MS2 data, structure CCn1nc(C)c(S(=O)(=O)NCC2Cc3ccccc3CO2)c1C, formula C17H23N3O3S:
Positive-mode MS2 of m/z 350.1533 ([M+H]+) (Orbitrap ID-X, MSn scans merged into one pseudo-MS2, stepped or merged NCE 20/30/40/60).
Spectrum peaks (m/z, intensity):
187.0536  100 C7H11N2O2S+
70.0649  54 C4H8N+
146.0962  40 C10H12N+
42.0338  38 C2H4N+
350.1534  32 C17H24N3O3S+
67.0541  17
117.0697  16 C9H9+
125.1071  13 C7H13N2+
